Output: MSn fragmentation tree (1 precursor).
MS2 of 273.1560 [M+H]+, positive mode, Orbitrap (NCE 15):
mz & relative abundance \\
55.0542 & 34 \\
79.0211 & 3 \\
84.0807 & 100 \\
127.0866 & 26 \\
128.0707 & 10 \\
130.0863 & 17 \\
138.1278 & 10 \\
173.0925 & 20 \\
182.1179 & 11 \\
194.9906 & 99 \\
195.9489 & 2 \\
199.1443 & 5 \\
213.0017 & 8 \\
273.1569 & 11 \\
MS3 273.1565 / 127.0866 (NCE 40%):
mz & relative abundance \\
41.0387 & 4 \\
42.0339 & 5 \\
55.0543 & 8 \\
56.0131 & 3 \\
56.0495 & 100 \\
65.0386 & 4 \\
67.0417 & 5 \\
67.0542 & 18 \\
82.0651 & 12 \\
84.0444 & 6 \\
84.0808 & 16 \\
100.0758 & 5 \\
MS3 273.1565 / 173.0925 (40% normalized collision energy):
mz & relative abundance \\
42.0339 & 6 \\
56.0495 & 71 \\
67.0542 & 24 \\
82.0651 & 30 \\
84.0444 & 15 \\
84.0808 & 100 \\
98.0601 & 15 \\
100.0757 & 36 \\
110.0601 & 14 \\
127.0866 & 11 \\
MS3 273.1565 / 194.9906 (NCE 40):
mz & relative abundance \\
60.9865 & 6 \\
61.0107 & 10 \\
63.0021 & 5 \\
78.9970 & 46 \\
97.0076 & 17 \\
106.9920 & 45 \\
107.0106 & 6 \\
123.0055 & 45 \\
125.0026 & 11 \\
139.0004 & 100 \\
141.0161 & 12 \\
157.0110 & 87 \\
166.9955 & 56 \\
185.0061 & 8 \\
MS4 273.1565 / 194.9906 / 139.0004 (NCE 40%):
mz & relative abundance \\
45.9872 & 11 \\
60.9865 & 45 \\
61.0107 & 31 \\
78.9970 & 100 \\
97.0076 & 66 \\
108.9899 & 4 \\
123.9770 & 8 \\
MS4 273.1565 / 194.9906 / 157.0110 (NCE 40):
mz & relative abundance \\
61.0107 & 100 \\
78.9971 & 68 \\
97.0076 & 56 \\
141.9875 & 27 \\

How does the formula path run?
C11H21N4O4+, minus C5H10N2O3 gives C6H11N2O+
C11H21N4O4+, minus C4H8N2O gives C7H13N2O3+
1. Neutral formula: C11H20N4O4
2. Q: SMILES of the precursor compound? CC1(CCOC(=O)NCCCCC(N)C(=O)O)N=N1
